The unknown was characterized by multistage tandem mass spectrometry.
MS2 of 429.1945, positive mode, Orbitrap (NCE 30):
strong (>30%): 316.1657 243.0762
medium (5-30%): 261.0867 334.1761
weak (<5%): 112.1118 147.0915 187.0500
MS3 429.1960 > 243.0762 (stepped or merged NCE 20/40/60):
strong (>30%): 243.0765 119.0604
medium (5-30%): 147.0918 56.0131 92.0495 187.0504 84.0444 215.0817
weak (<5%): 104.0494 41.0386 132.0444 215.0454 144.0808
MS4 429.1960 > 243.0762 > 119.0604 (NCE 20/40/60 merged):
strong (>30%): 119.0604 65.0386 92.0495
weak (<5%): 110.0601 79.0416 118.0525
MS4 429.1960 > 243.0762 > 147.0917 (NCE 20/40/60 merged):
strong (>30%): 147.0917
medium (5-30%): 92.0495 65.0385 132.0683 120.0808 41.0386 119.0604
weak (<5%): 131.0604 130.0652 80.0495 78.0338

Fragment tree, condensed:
C22H29N4O3S+ -(C9H18N2S)-> C13H11N2O3+ -(C6H4O3)-> C7H7N2+
C22H29N4O3S+ -(C9H18N2S)-> C13H11N2O3+ -(C4O3)-> C9H11N2+
1. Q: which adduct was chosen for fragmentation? [M+H]+
2. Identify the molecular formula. C22H28N4O3S
3. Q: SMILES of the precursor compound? CCN(CC)CCCN1C(=O)C(O)=C(C(=O)c2sc(C)nc2C)C1c1ccncc1
